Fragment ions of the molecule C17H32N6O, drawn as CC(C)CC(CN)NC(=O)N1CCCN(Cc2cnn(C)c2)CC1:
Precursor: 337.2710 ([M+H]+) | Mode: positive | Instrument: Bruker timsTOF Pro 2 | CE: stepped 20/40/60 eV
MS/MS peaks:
95.0610:100[C5H7N2+] 101.1081:11[C5H13N2+] 143.1186:3[C7H15N2O+] 195.1612:71[C10H19N4+] 237.1720:3[C12H21N4O+] 319.2614:4[C17H31N6+] 320.2486:4[C17H30N5O+] 337.2716:9[C17H33N6O+]
